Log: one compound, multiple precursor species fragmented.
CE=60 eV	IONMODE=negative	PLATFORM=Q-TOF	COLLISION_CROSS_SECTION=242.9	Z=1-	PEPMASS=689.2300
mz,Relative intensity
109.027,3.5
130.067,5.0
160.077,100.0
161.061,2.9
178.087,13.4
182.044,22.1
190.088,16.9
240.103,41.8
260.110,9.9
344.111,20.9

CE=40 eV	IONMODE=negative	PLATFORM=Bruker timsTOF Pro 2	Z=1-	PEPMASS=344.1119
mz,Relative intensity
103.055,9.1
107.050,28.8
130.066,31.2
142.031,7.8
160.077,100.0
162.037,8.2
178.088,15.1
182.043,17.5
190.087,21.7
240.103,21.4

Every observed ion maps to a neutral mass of 345.1186 from 689.2300 as [2M-H]-; 345.1192 from 344.1119 as [M-H]-.
{"formula": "C16H18F3NO4", "fragments": "from the [2M-H]- precursor, 344.111 C16H17F3NO4-; 240.103 C15H14NO2-; 190.088 C11H12NO2-; 182.044 C6H7F3NO2-; 160.077 C10H10NO-", "smiles": "COc1cccc(CCC(=O)N2CC(C(=O)O)C(C(F)(F)F)C2)c1"}
